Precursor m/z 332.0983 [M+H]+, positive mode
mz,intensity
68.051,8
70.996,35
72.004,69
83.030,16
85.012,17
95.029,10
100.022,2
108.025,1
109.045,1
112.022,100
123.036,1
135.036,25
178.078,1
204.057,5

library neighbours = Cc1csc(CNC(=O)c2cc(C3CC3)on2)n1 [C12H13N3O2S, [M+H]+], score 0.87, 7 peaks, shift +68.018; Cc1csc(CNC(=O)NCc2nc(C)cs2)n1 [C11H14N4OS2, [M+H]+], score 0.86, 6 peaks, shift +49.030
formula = C15H14FN5OS
fragments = 204.057 C10H7FN3O+; 95.029 C6H4F+
smiles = Fc1ccc(-n2nc(C(=O)NCc3nc(C)cs3)nc2C)cc1
instrument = Bruker timsTOF Pro 2
collision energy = 60 eV
ccs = 180.4
